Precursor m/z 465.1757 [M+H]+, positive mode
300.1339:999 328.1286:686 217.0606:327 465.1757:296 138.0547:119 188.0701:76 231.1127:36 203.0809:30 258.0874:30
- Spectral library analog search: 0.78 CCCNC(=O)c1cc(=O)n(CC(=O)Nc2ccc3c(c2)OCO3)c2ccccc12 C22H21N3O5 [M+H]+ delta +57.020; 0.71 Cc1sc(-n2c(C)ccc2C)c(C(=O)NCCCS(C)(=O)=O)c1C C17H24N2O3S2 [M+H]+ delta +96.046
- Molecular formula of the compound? C24H24N4O6
- Ion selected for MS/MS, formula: C24H25N4O6+
- Formula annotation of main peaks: 328.1286 C17H18N3O4+, 300.1339 C16H18N3O3+, 217.0606 C11H9N2O3+
- Count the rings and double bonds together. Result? 15
- Which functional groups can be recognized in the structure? amide, benzene ring, piperidine, pyrimidine
- Deduced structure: O=C(Nc1ccc2c(c1)OCO2)C1CCN(C(=O)c2ccc3c(=O)n(CC)c(=O)[nH]c3c2)CC1
- Instrument: Orbitrap ID-X
- Which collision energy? NCE 20%
